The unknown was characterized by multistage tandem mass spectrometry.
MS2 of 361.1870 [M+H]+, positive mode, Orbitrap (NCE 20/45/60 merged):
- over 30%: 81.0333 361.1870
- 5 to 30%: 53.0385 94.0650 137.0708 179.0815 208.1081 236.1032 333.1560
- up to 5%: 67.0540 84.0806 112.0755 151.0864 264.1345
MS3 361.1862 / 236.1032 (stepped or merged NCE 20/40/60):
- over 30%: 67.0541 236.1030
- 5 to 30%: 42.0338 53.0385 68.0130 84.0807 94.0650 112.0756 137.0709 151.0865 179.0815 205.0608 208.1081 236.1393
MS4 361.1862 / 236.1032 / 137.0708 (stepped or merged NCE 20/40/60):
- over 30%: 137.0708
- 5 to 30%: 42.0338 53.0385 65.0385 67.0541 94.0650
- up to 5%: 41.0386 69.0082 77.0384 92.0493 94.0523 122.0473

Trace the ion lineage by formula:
C18H25N4O4+, minus C7H11NO gives C11H14N3O3+, minus C4H5NO2 gives C7H9N2O+
Elemental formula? C18H24N4O4
Propose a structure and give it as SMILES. CCn1c(N2CCCC(C(=O)NCc3ccco3)C2)cc(=O)n(C)c1=O
Name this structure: 1-(3-ETHYL-1-METHYL-2,6-DIOXO-1,2,3,6-TETRAHYDROPYRIMIDIN-4-YL)-N-[(FURAN-2-YL)METHYL]PIPERIDINE-3-CARBOXAMIDE
